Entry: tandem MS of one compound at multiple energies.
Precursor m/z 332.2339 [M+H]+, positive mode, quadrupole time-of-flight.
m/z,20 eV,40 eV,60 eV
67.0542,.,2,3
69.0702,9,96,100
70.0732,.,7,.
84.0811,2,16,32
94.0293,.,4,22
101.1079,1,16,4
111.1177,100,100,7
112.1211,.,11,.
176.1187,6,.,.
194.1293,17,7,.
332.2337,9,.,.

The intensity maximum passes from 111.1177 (C8H15+) at low energy to 69.0702 (C5H9+) at high energy.
Top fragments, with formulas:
194.1293 C10H16N3O+; 111.1177 C8H15+; 101.1079 C5H13N2+; 94.0293 C5H4NO+; 84.0811 C5H10N+; 69.0702 C5H9+
What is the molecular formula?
C19H29N3O2
What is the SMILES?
C1(NC(=O)c2ccc[nH]2)CCN(C(=O)C(C)(C)C2CCCC2)CC1
Substance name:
N-[1-(2-cyclopentyl-2-methylpropanoyl)piperidin-4-yl]-1H-pyrrole-2-carboxamide
